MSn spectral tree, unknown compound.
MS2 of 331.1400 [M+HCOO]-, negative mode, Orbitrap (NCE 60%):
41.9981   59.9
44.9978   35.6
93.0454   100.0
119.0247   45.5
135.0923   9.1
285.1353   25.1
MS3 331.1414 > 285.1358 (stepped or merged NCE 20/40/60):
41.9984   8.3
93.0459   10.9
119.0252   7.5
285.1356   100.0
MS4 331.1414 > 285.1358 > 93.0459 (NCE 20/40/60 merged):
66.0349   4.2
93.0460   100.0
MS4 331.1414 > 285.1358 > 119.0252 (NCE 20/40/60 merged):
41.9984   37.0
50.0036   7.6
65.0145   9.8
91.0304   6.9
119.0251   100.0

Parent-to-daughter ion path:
C16H19N4O4- -(CH2O2)-> C15H17N4O2- -(C10H12N2O2)-> C5H5N2-
C16H19N4O4- -(CH2O2)-> C15H17N4O2- -(C9H14N2O)-> C6H3N2O-
- Elemental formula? C15H18N4O2
- Which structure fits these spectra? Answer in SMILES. Cn1cc(C(=O)Nc2ccncc2)c(C2CCOCC2)n1
- What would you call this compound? 1-methyl-3-(oxan-4-yl)-N-(pyridin-4-yl)-1H-pyrazole-4-carboxamide
